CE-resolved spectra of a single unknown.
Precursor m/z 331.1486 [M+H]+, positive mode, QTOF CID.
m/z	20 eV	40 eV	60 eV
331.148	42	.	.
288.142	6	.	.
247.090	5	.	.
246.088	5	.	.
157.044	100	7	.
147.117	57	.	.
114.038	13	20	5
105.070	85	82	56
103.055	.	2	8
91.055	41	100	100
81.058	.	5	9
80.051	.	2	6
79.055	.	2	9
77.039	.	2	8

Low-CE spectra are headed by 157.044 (C6H9N2OS+); high-CE spectra are headed by 91.055 (C7H7+).
fragments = 157.044 C6H9N2OS+; 147.117 C11H15+; 114.038 C5H8NS+; 91.055 C7H7+
formula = C18H22N2O2S
name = 5-methyl-4-(3-methyl-2-phenylpentanamido)thiophene-2-carboxamide
smiles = CCC(C)C(C(=O)Nc1cc(C(N)=O)sc1C)c1ccccc1
